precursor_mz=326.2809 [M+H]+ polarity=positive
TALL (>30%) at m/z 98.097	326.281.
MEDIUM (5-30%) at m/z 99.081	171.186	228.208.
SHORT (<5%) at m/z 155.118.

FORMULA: C18H35N3O2
PRECURSOR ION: C18H36N3O2+
FRAGMENTS: 228.208 C12H26N3O+; 171.186 C10H23N2+; 155.118 C8H15N2O+; 99.081 C6H11O+; 98.097 C6H12N+
SMILES: O=C(CNC(=O)CC(C)(C)C)N1CCC(CN(CC)CC)CC1
INSTRUMENT: Bruker timsTOF Pro 2
COLLISION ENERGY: stepped 20/40/60 eV
CCS: 177.7
